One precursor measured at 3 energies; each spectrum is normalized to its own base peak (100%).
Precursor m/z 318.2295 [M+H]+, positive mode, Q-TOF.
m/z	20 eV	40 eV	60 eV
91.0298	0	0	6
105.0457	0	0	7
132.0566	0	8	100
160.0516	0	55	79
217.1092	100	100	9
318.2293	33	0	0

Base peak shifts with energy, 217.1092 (C11H13N4O+) first, then 132.0566 (C7H6N3+) at the top of the ramp.
Which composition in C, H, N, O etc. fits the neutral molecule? C17H27N5O. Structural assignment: CC(C)N(CCN(C)C(=O)c1cnc2c(c1)ncn2C)C(C)C.
